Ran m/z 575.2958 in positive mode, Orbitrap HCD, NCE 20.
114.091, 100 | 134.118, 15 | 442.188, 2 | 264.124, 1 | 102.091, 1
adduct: [M+H]+
formula: C30H42N2O9
fragments: 134.118 C6H16NO2+; 114.091 C6H12NO+
class: Benzenoids > Benzene and substituted derivatives > Benzophenones
smiles: C(CN1CCOCC1)Oc1ccc(C(=O)c2c(O)cc(O)c(CC)c2CC(=O)N(CCOC)CCOC)cc1OC
